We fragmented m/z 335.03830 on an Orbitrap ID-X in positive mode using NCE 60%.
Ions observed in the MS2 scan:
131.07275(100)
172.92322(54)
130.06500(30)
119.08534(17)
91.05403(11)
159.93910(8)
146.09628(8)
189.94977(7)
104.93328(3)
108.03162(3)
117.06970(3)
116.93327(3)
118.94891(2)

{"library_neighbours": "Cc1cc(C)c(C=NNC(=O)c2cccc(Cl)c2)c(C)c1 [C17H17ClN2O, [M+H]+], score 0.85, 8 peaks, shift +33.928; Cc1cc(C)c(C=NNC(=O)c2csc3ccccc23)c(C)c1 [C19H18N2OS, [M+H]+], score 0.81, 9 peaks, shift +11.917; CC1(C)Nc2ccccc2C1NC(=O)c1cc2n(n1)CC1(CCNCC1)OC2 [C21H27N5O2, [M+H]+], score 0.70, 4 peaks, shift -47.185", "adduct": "[M+H]+", "neutral_mass": "334.0317", "formula": "C15H15BrN2O2", "fragments": "189.94977 C5H5BrNO2+; 172.92322 C5H2BrO2+; 159.93910 C4H3BrNO+; 146.09628 C10H12N+; 131.07275 C9H9N+; 130.06500 C9H8N+; 119.08534 C9H11+; 91.05403 C7H7+", "diagnostic_ions": "91.05403 = benzyl/tropylium", "groups": "amide, benzene ring, furan, aryl bromide", "smiles": "Cc1cc(C)cc(C)c1C=NNC(=O)c1ccc(Br)o1"}
